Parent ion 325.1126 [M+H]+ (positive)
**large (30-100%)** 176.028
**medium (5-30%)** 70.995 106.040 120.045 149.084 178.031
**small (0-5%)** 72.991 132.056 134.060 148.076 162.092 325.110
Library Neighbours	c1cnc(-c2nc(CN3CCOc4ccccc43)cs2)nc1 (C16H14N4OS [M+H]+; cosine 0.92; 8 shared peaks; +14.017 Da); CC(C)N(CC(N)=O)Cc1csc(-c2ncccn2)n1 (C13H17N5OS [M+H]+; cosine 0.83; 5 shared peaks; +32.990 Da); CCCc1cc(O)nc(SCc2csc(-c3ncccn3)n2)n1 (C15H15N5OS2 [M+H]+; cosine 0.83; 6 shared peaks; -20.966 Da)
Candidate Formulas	C17H16N4OS (+2.6 ppm), C11H19Cl2FN6 (+6.5 ppm), C19H14F2N2O (-6.5 ppm), C11H18ClF5N2O (+7.8 ppm), C8H15F2N8O2P (+9.1 ppm); 63 CHNOPSFCl formulas within 10 ppm
Formula	C17H16N4OS
Smiles	c1cnc(-c2nc(CN3CC(C)Oc4ccccc43)cs2)nc1
Instrument	Bruker timsTOF Pro 2
Collision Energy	40 eV
Ccs	172.0
